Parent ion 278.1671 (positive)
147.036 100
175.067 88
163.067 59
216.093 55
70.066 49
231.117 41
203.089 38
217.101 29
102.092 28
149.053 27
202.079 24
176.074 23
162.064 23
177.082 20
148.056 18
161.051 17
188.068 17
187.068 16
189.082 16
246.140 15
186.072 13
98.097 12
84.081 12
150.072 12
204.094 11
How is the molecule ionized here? [M+H]+. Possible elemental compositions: C15H20FN3O (+2.8 ppm), C13H25FNO2P (-3.1 ppm), C14H25ClFNO (-3.8 ppm), C10H23N5O2S (+9.3 ppm); 11 CHNOPSFCl formulas within 10 ppm. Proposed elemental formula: C15H20FN3O. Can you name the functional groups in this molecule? methoxy; tertiary amine; aniline nitrogen; nitrile; benzene ring; piperazine; aryl fluoride. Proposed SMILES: CC1CN(c2cccc(F)c2C#N)CCN1CCOC. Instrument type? Bruker timsTOF Pro 2. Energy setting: 40 eV. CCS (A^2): 163.8.
